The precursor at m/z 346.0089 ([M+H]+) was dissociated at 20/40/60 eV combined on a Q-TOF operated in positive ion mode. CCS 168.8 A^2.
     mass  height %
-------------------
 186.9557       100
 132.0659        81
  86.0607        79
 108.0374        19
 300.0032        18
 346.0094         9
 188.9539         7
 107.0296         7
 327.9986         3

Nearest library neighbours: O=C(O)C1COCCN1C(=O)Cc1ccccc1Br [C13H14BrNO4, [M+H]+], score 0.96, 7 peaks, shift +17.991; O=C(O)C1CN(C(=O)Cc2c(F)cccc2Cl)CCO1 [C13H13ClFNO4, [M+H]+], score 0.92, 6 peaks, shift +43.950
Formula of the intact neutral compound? C13H13BrFNO4
What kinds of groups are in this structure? carboxylic acid, amide, benzene ring, morpholine, aryl fluoride, aryl bromide
Name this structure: 4-[2-(3-bromo-4-fluorophenyl)acetyl]morpholine-3-carboxylic acid
Compound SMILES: OC(=O)C1COCCN1C(=O)Cc1ccc(F)c(Br)c1
